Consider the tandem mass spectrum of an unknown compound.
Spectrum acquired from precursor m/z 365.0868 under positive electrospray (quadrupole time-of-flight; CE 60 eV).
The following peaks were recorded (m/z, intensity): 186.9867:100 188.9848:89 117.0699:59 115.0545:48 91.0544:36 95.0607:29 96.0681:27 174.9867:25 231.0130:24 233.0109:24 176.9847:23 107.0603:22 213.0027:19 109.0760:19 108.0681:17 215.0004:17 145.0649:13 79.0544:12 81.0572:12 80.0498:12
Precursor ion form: [M+H]+
Determine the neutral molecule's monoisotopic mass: 364.0786
Interpreted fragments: 231.0130 C8H12BrN2O+, 186.9867 C6H8BrN2+, 174.9867 C5H8BrN2+, 117.0699 C9H9+, 115.0545 C9H7+, 96.0681 C5H8N2+, 95.0607 C5H7N2+, 91.0544 C7H7+
Diagnostic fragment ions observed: 91.0544 = benzyl/tropylium
Identify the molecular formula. C17H21BrN2O2
What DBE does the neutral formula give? 8
SMILES: Cc1nn(CC(O)COc2ccc3c(c2)CCC3)c(C)c1Br
